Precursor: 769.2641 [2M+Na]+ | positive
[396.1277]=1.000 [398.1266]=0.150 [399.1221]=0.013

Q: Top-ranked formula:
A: C17H27NO4S2
Q: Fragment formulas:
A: 396.1277 C17H27NNaO4S2+
Q: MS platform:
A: Bruker timsTOF Pro 2
Q: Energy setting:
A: stepped 20/40/60 eV
Q: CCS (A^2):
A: 276.1
